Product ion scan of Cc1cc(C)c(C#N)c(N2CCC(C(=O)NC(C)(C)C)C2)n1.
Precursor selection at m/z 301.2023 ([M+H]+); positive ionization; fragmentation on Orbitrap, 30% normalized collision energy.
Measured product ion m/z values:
strong (>30%): 228.1129 245.1394
medium (5-30%): 57.0697 227.1290 301.2022
weak (<5%): 200.1180 210.1024
